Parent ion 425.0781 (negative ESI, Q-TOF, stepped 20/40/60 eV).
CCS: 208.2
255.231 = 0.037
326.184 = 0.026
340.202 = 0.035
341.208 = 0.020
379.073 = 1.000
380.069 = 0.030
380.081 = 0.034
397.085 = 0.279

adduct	[M+HCOO]-
formula	C17H18Cl2N4O2
fragments	380.081 C17H18Cl2N4O2-, 379.073 C17H17Cl2N4O2-
neutral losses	CH2O2 (formic acid from the adduct) to 379.073
groups	amide; aniline nitrogen; benzene ring; piperidine; pyrazole; aryl chloride
smiles	C1CC(NC(=O)c2cc3n(n2)CCO3)CN(c2ccc(Cl)cc2Cl)C1
